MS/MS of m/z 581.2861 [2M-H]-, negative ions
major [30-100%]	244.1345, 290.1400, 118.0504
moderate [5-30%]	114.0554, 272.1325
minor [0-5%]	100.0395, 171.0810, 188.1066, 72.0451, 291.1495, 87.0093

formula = C16H21NO4
fragments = 290.1400 C16H20NO4-; 244.1345 C15H18NO2-; 118.0504 C4H8NO3-; 114.0554 C5H8NO2-; 100.0395 C4H6NO2-
smiles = CC(O)(CNC(=O)CC1CCc2ccccc2C1)C(=O)O
instrument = Bruker timsTOF Pro 2
collision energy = 60 eV
ccs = 236.5
